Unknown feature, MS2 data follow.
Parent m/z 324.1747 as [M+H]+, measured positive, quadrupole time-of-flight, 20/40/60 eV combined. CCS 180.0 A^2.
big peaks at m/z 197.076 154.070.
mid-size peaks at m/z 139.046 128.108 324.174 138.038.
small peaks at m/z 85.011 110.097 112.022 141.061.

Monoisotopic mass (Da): 323.1667
Formula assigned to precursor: C16H26N3O2S+
Can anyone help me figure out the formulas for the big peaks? 197.076 C9H13N2OS+, 154.070 C8H12NS+, 139.046 C7H9NS+, 138.038 C7H8NS+, 128.108 C7H14NO+
m/z 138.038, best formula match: C7H8NS+
Loss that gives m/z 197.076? C7H13NO
Neutral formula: C16H25N3O2S
RDB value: 6
Which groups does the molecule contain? urea, piperidine, thiazole
SMILES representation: C1COC12CCN(C(=O)NCCc1csc(C(C)C)n1)CC2
